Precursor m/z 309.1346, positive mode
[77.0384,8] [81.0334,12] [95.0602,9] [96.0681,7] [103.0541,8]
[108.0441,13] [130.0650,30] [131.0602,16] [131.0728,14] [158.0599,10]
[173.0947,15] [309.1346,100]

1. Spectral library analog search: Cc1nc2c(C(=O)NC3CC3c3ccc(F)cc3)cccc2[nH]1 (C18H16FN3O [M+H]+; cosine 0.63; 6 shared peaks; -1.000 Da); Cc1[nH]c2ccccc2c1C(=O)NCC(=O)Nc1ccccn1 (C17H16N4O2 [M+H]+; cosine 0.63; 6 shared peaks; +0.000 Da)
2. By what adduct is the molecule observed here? [M+H]+
3. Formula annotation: C17H16N4O2
4. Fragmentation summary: 173.0947 C10H11N3+, 108.0441 C6H6NO+, 96.0681 C5H8N2+, 95.0602 C5H7N2+, 77.0384 C6H5+
5. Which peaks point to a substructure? 77.0384 = phenyl
6. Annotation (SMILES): Cc1cc(C)n(-c2ccc(C(=O)Nc3ccc(O)cc3)cn2)n1
7. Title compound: 6-(3,5-DIMETHYL-1H-PYRAZOL-1-YL)-N-(4-HYDROXYPHENYL)PYRIDINE-3-CARBOXAMIDE
8. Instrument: Orbitrap ID-X, MSn scans merged into one pseudo-MS2
9. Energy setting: NCE 20/40/60 merged
